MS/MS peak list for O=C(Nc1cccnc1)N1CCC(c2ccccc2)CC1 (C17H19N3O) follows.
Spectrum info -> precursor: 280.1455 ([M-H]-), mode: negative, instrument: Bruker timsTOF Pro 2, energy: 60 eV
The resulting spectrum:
strong (>30%): 119.0263 [C6H3N2O-] 93.0453 [C5H5N2-]
medium (5-30%): 77.0393 [C6H5-] 158.0965 [C11H12N-] 91.0313 [C5H3N2-]
